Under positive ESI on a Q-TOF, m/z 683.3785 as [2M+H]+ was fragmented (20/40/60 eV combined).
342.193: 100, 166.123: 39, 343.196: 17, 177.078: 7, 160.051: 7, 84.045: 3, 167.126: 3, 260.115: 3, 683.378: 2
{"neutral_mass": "341.1852", "formula": "C18H23N5O2", "smiles": "Cn1nnc2cc(C(=O)NC3CC(=O)N(C4CCCCC4)C3)ccc21"}
